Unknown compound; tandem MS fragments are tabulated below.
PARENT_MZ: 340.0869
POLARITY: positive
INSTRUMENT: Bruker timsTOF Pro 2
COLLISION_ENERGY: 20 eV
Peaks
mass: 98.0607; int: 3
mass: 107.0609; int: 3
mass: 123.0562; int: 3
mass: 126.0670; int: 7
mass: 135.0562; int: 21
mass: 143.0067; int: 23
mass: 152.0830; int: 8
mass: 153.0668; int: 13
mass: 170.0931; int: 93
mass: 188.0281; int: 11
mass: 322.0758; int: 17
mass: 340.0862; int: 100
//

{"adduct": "[M+H]+", "neutral_mass": "339.0786", "precursor_ion": "C15H16ClFN3O3+", "fragments": "322.0758 C15H14ClFN3O2+; 188.0281 C8H8ClFNO+; 143.0067 C7H5ClF+", "neutral_losses": "H2O (water) to 322.0758", "formula": "C15H15ClFN3O3", "smiles": "O=C(Cc1ccc(F)cc1Cl)NC1COCC1Oc1cn[nH]c1", "name": "2-(2-chloro-4-fluorophenyl)-N-[(3S,4S)-4-(1H-pyrazol-4-yloxy)oxolan-3-yl]acetamide"}
